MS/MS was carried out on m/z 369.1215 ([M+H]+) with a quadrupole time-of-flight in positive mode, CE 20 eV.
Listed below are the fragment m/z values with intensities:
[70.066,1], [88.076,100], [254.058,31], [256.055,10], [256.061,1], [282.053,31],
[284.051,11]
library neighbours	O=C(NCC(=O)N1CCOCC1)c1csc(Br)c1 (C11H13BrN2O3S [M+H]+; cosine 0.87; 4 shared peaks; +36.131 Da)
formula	C17H21ClN2O5
precursor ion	C17H22ClN2O5+
rdbe	8
smiles	CC(NC(=O)Cc1cc(Cl)c2c(c1)OCCO2)C(=O)N1CCOCC1
